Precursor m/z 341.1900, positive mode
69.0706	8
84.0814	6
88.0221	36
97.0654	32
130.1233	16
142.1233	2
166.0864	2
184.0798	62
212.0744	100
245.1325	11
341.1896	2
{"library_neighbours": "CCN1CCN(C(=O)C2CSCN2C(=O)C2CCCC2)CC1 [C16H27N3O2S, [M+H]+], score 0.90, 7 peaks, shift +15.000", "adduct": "[M+H]+", "formula": "C17H28N2O3S", "groups": "amide; thioether; piperidine", "smiles": "CCOC1CCN(C(=O)C2CSCN2C(=O)C2CCCC2)CC1", "instrument": "Bruker timsTOF Pro 2", "collision_energy": "stepped 20/40/60 eV", "ccs": "181.9"}
